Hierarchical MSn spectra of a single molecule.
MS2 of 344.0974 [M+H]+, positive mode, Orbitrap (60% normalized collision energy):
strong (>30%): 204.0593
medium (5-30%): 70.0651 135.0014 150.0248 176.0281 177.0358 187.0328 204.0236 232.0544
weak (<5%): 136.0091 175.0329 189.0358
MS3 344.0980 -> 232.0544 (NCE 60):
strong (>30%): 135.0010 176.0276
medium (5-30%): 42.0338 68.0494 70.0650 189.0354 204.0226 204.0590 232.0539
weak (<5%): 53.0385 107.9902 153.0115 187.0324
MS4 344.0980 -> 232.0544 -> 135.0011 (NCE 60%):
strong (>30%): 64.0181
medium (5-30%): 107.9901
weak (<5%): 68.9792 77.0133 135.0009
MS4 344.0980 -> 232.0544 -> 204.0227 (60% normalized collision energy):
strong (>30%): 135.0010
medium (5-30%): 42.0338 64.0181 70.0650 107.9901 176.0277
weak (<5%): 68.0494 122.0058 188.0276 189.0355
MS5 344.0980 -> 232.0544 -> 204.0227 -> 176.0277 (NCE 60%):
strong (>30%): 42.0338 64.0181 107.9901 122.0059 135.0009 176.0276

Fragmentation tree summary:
C16H15FN5OS+ -(C5H5FN2)-> C11H10N3OS+ -(C5H7NO)-> C6H3N2S+
C16H15FN5OS+ -(C5H5FN2)-> C11H10N3OS+ -(C2H4)-> C9H6N3OS+ -(CO)-> C8H6N3S+
What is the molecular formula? C16H14FN5OS. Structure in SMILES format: C1CC(C(=O)Nc2ccncc2F)N(c2ncnc3sccc23)C1.
